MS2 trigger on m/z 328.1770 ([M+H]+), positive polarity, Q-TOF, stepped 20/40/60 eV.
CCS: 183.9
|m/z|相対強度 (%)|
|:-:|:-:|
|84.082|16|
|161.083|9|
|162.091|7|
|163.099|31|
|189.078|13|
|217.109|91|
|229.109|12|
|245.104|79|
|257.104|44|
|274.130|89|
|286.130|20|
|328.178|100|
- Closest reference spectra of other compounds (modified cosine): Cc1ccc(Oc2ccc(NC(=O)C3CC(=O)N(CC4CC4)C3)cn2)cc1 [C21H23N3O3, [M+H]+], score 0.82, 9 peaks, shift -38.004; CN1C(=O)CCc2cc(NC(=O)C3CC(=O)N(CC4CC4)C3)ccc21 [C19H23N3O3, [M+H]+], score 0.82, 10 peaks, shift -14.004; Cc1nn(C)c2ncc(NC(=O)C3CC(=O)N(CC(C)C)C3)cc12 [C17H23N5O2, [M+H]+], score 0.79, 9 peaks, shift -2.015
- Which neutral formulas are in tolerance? C17H21N5O2 (+0.6 ppm), C14H30FNO2S2 (-1.5 ppm), C12H24F3N5S (-2.2 ppm), C14H25ClF3N3 (+2.5 ppm), C16H25NO6 (+4.7 ppm); 28 CHNOPSFCl formulas within 10 ppm
- Neutral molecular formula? C17H21N5O2
- Identify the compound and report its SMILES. Cc1nn(C)c2ncc(NC(=O)C3CC(=O)N(CC4CC4)C3)cc12
- Any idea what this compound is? 1-(cyclopropylmethyl)-N-{1,3-dimethyl-1H-pyrazolo[3,4-b]pyridin-5-yl}-5-oxopyrrolidine-3-carboxamide
